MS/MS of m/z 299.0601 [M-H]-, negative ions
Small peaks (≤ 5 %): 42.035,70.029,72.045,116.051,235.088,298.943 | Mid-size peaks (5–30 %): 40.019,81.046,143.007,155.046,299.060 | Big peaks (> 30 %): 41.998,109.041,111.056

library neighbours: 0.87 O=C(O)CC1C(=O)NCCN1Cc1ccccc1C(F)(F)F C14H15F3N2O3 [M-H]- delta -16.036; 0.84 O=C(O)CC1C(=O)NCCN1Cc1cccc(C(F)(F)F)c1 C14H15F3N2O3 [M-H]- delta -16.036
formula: C13H14ClFN2O3
precursor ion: C13H13ClFN2O3-
diagnostic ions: 41.998 = cyanate
groups: carboxylic acid; lactam; tertiary amine; benzene ring; piperazine; aryl fluoride; aryl chloride
smiles: O=C(O)CC1C(=O)NCCN1Cc1ccc(F)cc1Cl
instrument: Orbitrap ID-X, MSn scans merged into one pseudo-MS2
collision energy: NCE 20/30/40/60 merged
